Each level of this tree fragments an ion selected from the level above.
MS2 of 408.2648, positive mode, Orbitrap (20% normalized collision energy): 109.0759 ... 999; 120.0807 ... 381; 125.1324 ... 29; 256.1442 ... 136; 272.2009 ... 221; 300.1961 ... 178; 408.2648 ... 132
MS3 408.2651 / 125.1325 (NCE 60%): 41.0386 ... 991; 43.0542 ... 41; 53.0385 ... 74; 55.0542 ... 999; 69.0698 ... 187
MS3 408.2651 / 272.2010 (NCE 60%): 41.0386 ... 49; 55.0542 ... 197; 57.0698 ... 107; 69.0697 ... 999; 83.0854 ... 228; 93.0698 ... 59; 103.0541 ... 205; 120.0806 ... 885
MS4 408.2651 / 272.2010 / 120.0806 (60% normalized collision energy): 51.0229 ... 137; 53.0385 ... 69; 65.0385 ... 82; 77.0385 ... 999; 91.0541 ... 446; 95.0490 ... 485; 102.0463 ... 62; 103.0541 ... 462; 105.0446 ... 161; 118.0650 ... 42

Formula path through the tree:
C25H34N3O2+, minus C16H17N3O2 gives C9H17+
C25H34N3O2+, minus C7H8N2O gives C18H26NO+, minus C10H16O gives C8H10N+
{"adduct": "[M+H]+", "formula": "C25H33N3O2", "smiles": "CC(C)C1CCC(C(=O)NC(Cc2ccccc2)C(=O)NCc2cccnc2)CC1"}
